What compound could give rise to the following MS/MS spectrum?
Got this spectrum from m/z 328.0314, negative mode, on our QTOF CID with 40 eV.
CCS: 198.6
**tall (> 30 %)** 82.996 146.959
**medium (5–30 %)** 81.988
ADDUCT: [M-H]-
FORMULA: C13H15NO5S2
NAME: 4-{[(furan-2-yl)methyl](propan-2-yl)sulfamoyl}thiophene-2-carboxylic acid
SMILES: CC(C)N(Cc1ccco1)S(=O)(=O)c1csc(C(=O)O)c1
